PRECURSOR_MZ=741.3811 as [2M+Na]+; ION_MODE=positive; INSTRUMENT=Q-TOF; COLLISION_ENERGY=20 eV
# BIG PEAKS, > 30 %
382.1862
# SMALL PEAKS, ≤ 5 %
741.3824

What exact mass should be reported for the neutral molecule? 359.1957. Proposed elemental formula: C18H25N5O3. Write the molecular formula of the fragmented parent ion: C36H50N10NaO6+.
